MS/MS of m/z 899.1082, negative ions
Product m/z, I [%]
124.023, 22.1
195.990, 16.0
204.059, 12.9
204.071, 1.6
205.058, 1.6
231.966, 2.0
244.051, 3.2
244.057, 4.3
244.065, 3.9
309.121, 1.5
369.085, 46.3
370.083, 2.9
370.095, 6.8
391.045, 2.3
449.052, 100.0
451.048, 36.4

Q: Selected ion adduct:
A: [2M-H]-
Q: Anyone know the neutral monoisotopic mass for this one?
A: 450.0587
Q: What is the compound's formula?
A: C19H19ClN4O3S2
Q: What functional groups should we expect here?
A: carboxylic acid, amide, thioether, benzene ring, thiophene, aryl chloride
Q: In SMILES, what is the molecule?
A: Cc1ccc(-c2nnc(SCC(=O)N(C)Cc3ccc(Cl)s3)n2CC(=O)O)cc1
Q: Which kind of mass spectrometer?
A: Bruker timsTOF Pro 2
Q: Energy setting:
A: 20/40/60 eV combined
Q: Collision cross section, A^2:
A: 283.1
